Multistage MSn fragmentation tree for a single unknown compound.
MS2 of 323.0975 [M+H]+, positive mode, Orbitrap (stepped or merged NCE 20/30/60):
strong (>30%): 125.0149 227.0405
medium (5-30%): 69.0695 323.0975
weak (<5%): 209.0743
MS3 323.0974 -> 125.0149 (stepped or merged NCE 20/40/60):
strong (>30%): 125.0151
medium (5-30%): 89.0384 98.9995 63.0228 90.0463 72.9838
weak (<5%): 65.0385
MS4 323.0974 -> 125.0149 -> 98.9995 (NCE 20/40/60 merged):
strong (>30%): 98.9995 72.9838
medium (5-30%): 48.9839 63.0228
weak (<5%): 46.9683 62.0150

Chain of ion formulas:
C16H20ClN2OS+ -(C9H14N2OS)-> C7H6Cl+ -(C2H2)-> C5H4Cl+
1. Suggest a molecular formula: C16H19ClN2OS
2. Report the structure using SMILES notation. O=C(C1CCCC1)N1CCN=C1SCc1ccc(Cl)cc1
